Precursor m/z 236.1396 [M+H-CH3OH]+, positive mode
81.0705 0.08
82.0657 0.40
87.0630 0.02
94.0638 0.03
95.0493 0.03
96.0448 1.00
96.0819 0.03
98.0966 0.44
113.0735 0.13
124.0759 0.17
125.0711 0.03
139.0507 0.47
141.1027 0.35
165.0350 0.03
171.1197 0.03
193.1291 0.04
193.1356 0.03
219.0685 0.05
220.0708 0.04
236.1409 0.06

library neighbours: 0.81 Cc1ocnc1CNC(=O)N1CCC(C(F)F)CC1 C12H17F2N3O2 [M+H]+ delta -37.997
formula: C13H21N3O3
smiles: COC1(C)CCN(C(=O)NCc2ncoc2C)CC1
instrument: Bruker timsTOF Pro 2
collision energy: 20 eV
